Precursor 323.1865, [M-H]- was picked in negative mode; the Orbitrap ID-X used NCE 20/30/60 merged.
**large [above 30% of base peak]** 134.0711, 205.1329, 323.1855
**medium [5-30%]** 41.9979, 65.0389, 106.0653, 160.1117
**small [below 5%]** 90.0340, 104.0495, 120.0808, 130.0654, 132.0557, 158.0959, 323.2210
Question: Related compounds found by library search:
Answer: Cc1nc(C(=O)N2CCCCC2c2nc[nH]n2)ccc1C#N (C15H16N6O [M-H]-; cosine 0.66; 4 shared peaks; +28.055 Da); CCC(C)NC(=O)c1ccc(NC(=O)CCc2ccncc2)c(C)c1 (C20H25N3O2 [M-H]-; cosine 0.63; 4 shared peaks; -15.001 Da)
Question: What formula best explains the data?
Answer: C19H24N4O
Question: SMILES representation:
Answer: Cc1cc(C)ccc1NC(CC)C(=O)NN=Cc1cccc(C)n1
